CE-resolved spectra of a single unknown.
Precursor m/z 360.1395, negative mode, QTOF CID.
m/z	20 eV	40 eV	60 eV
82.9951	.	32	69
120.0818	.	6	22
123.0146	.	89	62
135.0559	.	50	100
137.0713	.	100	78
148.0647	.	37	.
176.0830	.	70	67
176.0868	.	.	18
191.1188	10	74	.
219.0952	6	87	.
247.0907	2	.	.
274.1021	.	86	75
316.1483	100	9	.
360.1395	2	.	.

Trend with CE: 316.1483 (C17H22N3OS-) dominant early, 135.0559 (C7H7N2O-) dominant late.
{"adduct": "[M-H]-", "fragments": "316.1483 C17H22N3OS-; 274.1021 C14H16N3OS-; 191.1188 C11H15N2O-; 176.0830 C9H10N3O-; 148.0647 C8H8N2O-; 137.0713 C7H9N2O-; 135.0559 C7H7N2O-; 123.0146 C6H5NS-", "formula": "C18H23N3O3S", "smiles": "CC(C)c1noc(C23CCCC2CN(Cc2ccsc2C(=O)O)C3)n1"}
